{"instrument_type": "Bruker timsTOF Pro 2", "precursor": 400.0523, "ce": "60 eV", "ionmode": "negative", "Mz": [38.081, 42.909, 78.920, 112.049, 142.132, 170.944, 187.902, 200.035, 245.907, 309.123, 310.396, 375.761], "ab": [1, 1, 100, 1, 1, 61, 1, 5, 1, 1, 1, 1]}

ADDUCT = [M+HCOO]-
FORMULA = C14H18BrN3O3
FRAGMENTS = 170.944 C6H4BrO-, 78.920 Br-
GROUPS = lactam; urea; benzene ring; piperazine; aryl bromide
SMILES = CC(CNC(=O)N1CCNC(=O)C1)Oc1ccccc1Br
